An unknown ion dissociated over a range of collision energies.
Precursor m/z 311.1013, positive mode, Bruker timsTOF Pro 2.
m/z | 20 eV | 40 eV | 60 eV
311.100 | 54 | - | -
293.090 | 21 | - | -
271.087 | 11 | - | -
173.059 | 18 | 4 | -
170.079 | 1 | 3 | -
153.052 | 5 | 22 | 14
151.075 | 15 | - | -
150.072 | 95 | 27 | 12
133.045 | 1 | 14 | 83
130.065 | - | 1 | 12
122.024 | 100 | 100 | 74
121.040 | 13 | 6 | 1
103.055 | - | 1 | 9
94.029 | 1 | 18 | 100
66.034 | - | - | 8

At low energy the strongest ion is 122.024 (C6H4NO2+), but at high energy 94.029 (C5H4NO+) outgrows it.
Adduct: [M+H]+
Fragments: 293.090 C15H12F3N2O+; 271.087 C15H12FN2O2+; 133.045 C9H6F+; 130.065 C9H8N+; 122.024 C6H4NO2+; 121.040 C6H5N2O+; 94.029 C5H4NO+
Formula: C15H13F3N2O2
Smiles: O=C(NCCc1ccccc1C(F)(F)F)c1cccnc1O
